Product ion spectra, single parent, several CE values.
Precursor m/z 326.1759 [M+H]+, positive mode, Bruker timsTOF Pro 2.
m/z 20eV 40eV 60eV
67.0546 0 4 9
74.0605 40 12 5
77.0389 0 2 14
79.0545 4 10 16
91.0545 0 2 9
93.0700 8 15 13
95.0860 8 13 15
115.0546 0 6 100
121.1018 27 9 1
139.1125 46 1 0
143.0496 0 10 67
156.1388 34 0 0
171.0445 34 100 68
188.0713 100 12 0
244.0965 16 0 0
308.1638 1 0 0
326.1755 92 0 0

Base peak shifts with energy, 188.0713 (C11H10NO2+) first, then 115.0546 (C9H7+) at the top of the ramp.
Peak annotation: 244.0965 C14H14NO3+, 188.0713 C11H10NO2+, 171.0445 C11H7O2+, 156.1388 C9H18NO+, 143.0496 C10H7O+, 139.1125 C9H15O+, 121.1018 C9H13+, 115.0546 C9H7+. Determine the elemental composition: C20H23NO3. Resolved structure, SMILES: O=C(NC1CCOC2(CCCC2)C1)c1ccc2ccccc2c1O.
